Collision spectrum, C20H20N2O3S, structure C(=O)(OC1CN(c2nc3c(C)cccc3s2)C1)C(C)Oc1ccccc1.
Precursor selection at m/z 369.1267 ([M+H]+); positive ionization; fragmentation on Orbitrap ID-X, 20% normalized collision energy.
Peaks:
strong (>30%): 203.0635 221.0742
medium (5-30%): 165.0478 177.0479 191.0632 276.0922 369.1265
